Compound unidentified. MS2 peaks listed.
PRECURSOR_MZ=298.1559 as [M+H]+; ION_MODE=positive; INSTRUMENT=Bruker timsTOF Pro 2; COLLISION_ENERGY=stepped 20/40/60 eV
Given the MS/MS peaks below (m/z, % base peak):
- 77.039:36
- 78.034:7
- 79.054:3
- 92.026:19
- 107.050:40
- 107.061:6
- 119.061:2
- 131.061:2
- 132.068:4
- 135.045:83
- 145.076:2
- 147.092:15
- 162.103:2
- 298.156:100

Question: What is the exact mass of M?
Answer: 297.1477
Question: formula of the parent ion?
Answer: C17H20N3O2+
Question: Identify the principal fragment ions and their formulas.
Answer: 135.045 C8H7O2+, 107.050 C7H7O+, 77.039 C6H5+
Question: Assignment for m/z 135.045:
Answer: C8H7O2+
Question: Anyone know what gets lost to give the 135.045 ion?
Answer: C9H13N3
Question: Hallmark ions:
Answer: 135.045 = methylenedioxybenzyl or methoxybenzoyl; 77.039 = phenyl
Question: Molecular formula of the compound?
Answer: C17H19N3O2
Question: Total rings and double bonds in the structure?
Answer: 10
Question: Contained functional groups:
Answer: amide, methoxy, aniline nitrogen, benzene ring, pyridine, pyrrolidine
Question: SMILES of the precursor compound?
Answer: COc1cccc(C(=O)NC2CCN(c3ccccn3)C2)c1
Question: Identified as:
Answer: 3-methoxy-N-[1-(pyridin-2-yl)pyrrolidin-3-yl]benzamide
